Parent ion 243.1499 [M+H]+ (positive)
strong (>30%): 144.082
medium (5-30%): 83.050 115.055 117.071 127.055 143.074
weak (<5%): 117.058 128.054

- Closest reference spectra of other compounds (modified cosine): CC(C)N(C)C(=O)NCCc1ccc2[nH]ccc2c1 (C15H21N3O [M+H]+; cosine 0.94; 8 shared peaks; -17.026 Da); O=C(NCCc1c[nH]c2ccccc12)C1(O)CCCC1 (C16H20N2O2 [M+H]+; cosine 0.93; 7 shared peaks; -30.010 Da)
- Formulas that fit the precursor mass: C7H20ClFN6 (+1.7 ppm), C15H18N2O (+2.9 ppm), C14H23ClO (-4.6 ppm), C9H20F2N2O3 (-6.5 ppm); 8 CHNOPSFCl formulas within 10 ppm
- What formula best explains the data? C15H18N2O
- SMILES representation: CC1CC1C(=O)NCCc1c[nH]c2ccccc12
- Instrument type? Bruker timsTOF Pro 2
- Which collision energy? 40 eV
- CCS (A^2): 154.5
